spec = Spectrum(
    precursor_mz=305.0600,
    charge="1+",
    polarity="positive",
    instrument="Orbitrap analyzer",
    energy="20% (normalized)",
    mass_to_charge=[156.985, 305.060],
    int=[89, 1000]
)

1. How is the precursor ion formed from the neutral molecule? [M+H]+
2. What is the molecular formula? C14H10ClFN4O
3. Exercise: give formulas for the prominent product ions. 156.985 C7H3ClFO+
4. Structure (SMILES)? c12cc(C)ccn1c(NC(=O)c1cc(F)ccc1Cl)nn2
